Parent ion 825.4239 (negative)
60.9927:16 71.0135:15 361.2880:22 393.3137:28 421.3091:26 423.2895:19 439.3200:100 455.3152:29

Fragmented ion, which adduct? [M-H]-. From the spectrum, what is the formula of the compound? C42H66O16. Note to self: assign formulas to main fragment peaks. 455.3152 C29H43O4-, 439.3200 C29H43O3-, 393.3137 C28H41O-. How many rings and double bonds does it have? 10. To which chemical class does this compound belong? Triterpenoids. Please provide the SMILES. CC1(C)CCC2(C(=O)OC3OC(COC4OC(CO)C(O)C(O)C4O)C(O)C(O)C3O)CCC3(C)C(=CCC4C5(C)CCC(O)C(C)(C(=O)O)C5CCC43C)C2C1O. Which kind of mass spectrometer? Orbitrap ID-X. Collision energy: NCE 60.
